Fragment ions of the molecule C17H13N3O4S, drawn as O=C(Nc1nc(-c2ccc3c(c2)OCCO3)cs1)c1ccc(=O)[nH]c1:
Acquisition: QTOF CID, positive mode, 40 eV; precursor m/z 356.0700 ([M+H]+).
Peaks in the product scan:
M/Z        Abundance
94.029     9
122.024    61
165.001    4
179.028    5
193.032    7
207.022    6
208.043    4
235.054    100
237.052    7
Ion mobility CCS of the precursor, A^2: 185.5
